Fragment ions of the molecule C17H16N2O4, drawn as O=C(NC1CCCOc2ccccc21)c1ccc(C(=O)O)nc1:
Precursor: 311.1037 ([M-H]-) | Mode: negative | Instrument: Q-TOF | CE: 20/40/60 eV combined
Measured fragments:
| 78.035 | 4 | C5H4N-
| 93.035 | 7 | C6H5O-
| 121.041 | 5 | C6H5N2O-
| 267.115 | 100 | C16H15N2O2-
| 311.104 | 8 | C17H15N2O4-
Collision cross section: 174.0
